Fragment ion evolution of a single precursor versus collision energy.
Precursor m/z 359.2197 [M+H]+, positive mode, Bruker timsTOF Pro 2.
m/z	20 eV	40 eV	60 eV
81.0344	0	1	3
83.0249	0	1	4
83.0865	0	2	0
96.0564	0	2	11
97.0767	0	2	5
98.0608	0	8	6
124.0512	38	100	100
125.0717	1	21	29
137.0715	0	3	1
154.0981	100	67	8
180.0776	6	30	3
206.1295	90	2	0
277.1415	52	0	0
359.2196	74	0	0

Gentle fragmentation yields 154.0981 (C7H12N3O+) as the main ion, while stronger fragmentation makes 124.0512 (C5H6N3O+) the main ion.
fragments: 277.1415 C12H17N6O2+; 206.1295 C11H16N3O+; 180.0776 C8H10N3O2+; 154.0981 C7H12N3O+; 125.0717 C6H9N2O+; 124.0512 C5H6N3O+; 96.0564 C4H6N3+
formula: C18H26N6O2
smiles: Cc1noc(C2CCN(C(=O)Nc3nn(C4CCCCC4)cc3C)C2)n1
